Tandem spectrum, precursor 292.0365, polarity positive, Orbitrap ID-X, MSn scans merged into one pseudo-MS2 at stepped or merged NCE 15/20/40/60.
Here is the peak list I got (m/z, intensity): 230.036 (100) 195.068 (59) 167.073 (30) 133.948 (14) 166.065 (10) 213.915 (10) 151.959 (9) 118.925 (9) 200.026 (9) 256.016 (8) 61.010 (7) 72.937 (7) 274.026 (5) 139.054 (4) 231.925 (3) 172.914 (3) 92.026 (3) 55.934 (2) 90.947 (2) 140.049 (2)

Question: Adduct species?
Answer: [M+H]+
Question: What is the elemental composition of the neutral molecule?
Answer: C14H10ClNO4
Question: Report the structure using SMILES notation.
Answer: O=C(O)c1ccccc1Nc1cc(Cl)ccc1C(=O)O
Question: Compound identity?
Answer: Lobenzarit
